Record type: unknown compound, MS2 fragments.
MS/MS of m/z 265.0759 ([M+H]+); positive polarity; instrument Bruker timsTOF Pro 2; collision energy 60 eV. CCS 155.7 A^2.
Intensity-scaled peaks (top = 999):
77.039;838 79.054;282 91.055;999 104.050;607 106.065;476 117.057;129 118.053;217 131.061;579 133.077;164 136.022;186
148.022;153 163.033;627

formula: C11H12N4O2S
smiles: COC(=O)CSc1nnnn1-c1cccc(C)c1
name: methyl 2-{[1-(3-methylphenyl)-1H-1,2,3,4-tetrazol-5-yl]sulfanyl}acetate
